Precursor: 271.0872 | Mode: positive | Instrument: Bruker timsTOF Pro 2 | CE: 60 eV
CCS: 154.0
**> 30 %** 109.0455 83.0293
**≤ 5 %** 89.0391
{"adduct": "[M+H]+", "formula": "C15H11FN2O2", "fragments": "109.0455 C7H6F+; 89.0391 C7H5+", "diagnostic_ions": "109.0455 = fluorobenzyl", "smiles": "c1cc(COc2ccccc2-c2nnco2)ccc1F"}
